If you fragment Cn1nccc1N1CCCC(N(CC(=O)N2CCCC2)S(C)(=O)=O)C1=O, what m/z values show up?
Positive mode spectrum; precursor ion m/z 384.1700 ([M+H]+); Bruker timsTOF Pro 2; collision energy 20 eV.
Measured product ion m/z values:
Major (above 30% of base peak): [234.112 / 304.177 [C15H22N5O2+] / 305.185 [C15H23N5O2+] / 384.170 [C16H26N5O4S+]]
Moderate (5-30%): [113.084 / 179.106 / 193.109 [C9H13N4O+] / 205.109 [C10H13N4O+] / 233.105 [C11H13N4O2+] / 285.102 [C11H17N4O3S+] / 288.182 [C15H22N5O+]]
Minor (below 5%): [150.103 [C8H12N3+]]
Collision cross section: 186.1
